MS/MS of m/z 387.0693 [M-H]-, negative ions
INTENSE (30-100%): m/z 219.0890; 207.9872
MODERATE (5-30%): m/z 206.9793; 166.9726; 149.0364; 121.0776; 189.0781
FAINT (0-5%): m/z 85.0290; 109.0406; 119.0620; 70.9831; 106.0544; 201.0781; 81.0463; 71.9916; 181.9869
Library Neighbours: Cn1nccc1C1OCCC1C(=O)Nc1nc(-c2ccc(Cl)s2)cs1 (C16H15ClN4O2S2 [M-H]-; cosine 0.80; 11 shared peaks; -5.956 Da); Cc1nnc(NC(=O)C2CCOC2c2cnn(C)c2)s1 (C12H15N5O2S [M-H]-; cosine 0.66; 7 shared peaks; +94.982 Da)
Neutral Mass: 388.0761
Candidate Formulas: C18H17ClN4O2S (+1.3 ppm), C16H22ClN2O3PS (-3.0 ppm), C11H21Cl2F3N2O5 (-3.6 ppm), C15H16Cl2F2N6 (-4.1 ppm), C15H21ClN4O2S2 (-7.4 ppm); 201 CHNOPSFCl formulas within 10 ppm
Formula: C18H17ClN4O2S
Fragments: 206.9793 C9H4ClN2S-; 149.0364 C7H5N2O2-; 121.0776 C7H9N2-
Smiles: Cn1nccc1C1OCCC1C(=O)Nc1nc(-c2ccc(Cl)cc2)cs1
Instrument: Bruker timsTOF Pro 2
Collision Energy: 60 eV
Ccs: 195.2
